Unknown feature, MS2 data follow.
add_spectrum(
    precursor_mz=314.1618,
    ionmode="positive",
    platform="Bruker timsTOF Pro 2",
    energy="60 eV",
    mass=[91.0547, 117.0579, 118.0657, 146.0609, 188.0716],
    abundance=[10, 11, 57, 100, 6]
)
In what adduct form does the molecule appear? [M+H]+
Which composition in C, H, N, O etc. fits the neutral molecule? C16H19N5O2
Structural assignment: CC(=O)N1CCc2cc(C(=O)NCCCn3cncn3)ccc21
Which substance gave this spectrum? 1-acetyl-N-[3-(1H-1,2,4-triazol-1-yl)propyl]-2,3-dihydro-1H-indole-5-carboxamide
